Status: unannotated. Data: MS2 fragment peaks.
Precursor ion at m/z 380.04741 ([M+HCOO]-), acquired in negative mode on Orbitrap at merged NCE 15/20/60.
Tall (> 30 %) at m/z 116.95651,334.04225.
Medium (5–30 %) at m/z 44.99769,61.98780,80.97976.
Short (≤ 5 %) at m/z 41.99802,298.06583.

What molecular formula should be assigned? C15H14ClN3O2S. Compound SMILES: Cn1cc(-c2ccco2)nc1CCNC(=O)c1ccc(Cl)s1.
